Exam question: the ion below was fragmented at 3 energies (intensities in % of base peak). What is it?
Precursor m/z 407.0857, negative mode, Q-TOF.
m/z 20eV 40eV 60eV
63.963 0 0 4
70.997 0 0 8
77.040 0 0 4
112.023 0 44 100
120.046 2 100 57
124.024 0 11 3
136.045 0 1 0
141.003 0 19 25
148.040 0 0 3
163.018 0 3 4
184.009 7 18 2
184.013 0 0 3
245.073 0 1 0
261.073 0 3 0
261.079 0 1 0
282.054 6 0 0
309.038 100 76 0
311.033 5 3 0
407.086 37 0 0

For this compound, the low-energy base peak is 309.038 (C13H13N2O3S2-) and the high-energy base peak is 112.023 (C5H6NS-).
adduct: [M-H]-
fragments: 309.038 C13H13N2O3S2-, 184.009 C7H6NO3S-, 141.003 C6H5O2S-, 124.024 C6H6NS-, 120.046 C7H6NO-, 112.023 C5H6NS-
formula: C17H20N4O4S2
smiles: Cc1nc(CCNC(=O)c2cccc(S(=O)(=O)N3CCNC(=O)C3)c2)cs1
